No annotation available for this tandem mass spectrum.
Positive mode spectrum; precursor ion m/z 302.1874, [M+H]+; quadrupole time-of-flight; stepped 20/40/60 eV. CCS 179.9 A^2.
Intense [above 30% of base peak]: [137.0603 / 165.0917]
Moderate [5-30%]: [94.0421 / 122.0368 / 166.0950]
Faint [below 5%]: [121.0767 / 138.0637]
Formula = C17H23N3O2
Smiles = CCOc1cc(CNC2CCCc3cn[nH]c32)ccc1OC
